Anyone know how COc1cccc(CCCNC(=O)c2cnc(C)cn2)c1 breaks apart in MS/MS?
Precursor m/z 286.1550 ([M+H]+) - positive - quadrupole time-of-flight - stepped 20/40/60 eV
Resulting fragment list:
- Tall, above 30% of base peak: 91.055 [C7H7+] 93.045 [C5H5N2+] 121.065 [C8H9O+] 149.097 [C10H13O+] 268.145 [C16H18N3O+] 286.156 [C16H20N3O2+]
- Medium, 5-30%: 77.040 [C6H5+] 121.040 [C6H5N2O+]
Ion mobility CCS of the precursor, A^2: 161.8
